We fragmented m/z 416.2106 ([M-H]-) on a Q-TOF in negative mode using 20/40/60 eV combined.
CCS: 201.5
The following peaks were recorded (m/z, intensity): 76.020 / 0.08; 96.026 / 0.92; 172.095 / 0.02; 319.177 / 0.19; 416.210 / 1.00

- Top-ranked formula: C21H28FN5O3
- RDB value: 10
- Groups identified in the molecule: amide, lactam, methoxy, pyridine, pyrazole, aryl fluoride
- Identify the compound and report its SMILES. COCCn1cc(C2C(CNC(=O)c3ccncc3F)CC(=O)N2C(C)(C)C)cn1
